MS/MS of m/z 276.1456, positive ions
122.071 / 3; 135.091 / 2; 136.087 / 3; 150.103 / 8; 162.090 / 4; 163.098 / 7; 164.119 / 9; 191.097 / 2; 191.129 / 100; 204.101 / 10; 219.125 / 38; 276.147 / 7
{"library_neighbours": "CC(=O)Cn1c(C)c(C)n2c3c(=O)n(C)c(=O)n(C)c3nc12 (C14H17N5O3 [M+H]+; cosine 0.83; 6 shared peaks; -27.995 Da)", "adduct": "[M+H]+", "neutral_mass": "275.1382", "formula": "C13H17N5O2", "class": "Purines and purine derivatives", "groups": "imidazole, pyrimidine", "smiles": "CCn1c(C)c(C)n2c3c(=O)n(C)c(=O)n(C)c3nc12", "instrument": "Orbitrap ID-X", "collision_energy": "45% (normalized)"}
